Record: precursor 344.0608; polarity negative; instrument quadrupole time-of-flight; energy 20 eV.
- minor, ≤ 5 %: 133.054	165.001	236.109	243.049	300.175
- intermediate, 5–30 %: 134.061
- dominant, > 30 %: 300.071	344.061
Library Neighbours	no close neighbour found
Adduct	[M-H]-
Neutral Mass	345.0671
Formula	C17H15NO5S
Fragments	300.071 C16H14NO3S-; 165.001 C8H5O2S-; 134.061 C8H8NO-; 133.054 C8H7NO-
Smiles	CN(C(=O)c1ccc(C(=O)O)cc1)C1CS(=O)(=O)c2ccccc21
Name	4-[(1,1-dioxo-2,3-dihydro-1lambda6-benzothiophen-3-yl)(methyl)carbamoyl]benzoic acid
